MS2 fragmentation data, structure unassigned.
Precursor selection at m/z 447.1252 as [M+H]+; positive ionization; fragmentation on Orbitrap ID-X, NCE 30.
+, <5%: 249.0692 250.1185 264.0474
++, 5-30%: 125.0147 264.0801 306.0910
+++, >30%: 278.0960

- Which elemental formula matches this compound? C21H23ClN4O3S
- Translate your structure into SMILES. CCCc1cnc2c(c1SCC(=O)NCc1ccccc1Cl)c(=O)n(C)c(=O)n2C
